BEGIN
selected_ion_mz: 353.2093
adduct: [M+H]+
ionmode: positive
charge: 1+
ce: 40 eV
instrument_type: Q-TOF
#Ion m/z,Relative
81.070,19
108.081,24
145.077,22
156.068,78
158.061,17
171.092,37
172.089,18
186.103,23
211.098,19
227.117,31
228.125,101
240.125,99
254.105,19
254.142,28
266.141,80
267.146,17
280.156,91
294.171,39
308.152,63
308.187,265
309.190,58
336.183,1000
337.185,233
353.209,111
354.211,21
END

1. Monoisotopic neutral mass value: 352.2012
2. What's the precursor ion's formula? C19H25N6O+
3. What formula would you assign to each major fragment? 336.183 C19H22N5O+, 308.187 C18H22N5+, 280.156 C16H18N5+, 240.125 C13H14N5+, 228.125 C12H14N5+
4. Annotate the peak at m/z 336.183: C19H22N5O+
5. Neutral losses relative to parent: H3N (ammonia) to 336.183, CH3NO (formamide (or NH3 + CO)) to 308.187
6. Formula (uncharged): C19H24N6O
7. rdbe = 11
8. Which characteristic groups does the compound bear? amide, aniline nitrogen, benzene ring, indole, piperidine
9. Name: 2-{1-[4-methyl-5-(1-methyl-1H-indol-3-yl)-4H-1,2,4-triazol-3-yl]piperidin-3-yl}acetamide
10. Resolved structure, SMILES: Cn1c(-c2cn(C)c3ccccc23)nnc1N1CCCC(CC(N)=O)C1
